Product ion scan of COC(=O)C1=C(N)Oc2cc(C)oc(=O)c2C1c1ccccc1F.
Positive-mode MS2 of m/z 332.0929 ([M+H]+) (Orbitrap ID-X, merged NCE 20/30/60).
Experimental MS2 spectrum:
43.0177 | 9 [C2H3O+] / 68.0128 | 8 [C3H2NO+] / 85.0280 | 50 [C4H5O2+] / 100.0391 | 6 [C4H6NO2+] / 121.0444 | 13 / 127.0388 | 18 [C6H7O3+] / 149.0394 | 41 [C9H6FO+] / 162.0183 | 5 [C8H4NO3+] / 204.0291 | 10 [C10H6NO4+] / 222.0399 | 7 [C10H8NO5+] / 233.0610 | 100 [C13H10FO3+] / 236.0553 | 25 [C11H10NO5+] / 300.0666 | 25 [C16H11FNO4+] / 332.0922 | 33 [C17H15FNO5+]
